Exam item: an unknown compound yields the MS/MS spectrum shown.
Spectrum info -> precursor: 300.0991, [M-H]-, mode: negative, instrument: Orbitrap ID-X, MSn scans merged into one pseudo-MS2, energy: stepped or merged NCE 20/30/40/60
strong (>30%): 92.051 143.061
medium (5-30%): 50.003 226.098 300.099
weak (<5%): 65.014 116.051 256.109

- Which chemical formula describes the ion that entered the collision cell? C15H14N3O4-
- Give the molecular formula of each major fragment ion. 226.098 C13H12N3O-; 143.061 C9H7N2-; 50.003 C3N-
- Which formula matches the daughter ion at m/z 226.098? C13H12N3O-
- Interpret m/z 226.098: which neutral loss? C2H2O3
- What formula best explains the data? C15H15N3O4
- Structure, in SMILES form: O=C(NC1(C(=O)O)CCOC1)c1ccn(-c2ccccc2)n1
